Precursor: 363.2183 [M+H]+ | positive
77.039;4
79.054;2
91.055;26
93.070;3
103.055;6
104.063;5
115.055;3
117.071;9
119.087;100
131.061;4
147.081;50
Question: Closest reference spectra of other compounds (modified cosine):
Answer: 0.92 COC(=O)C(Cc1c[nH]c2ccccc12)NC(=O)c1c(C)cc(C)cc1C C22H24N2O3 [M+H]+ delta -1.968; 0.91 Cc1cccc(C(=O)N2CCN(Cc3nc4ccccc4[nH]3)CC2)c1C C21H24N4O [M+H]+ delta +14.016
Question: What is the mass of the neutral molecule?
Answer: 362.2107
Question: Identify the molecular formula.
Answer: C22H26N4O
Question: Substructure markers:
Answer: 77.039 = phenyl
Question: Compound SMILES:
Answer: C1CN(Cc2nc3ccccc3[nH]2)CCN1C(=O)c1c(C)cc(C)cc1C
Question: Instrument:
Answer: Bruker timsTOF Pro 2
Question: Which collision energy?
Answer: 60 eV
Question: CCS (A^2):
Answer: 190.1
